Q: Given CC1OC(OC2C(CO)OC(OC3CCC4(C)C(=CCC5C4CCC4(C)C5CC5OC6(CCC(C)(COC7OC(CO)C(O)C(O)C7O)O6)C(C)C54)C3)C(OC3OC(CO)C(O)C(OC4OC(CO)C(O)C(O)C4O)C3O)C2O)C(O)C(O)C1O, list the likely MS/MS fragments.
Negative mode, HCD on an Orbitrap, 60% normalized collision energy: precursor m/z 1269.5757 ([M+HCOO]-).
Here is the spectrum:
peaks = {59.0135: (21, "C2H3O2-"), 71.0135: (100, "C3H3O2-"), 85.0292: (67, "C4H5O2-"), 89.0241: (39, "C3H5O3-"), 95.0137: (24, "C5H3O2-"), 101.0241: (40, "C4H5O3-"), 113.0241: (59, "C5H5O3-")}
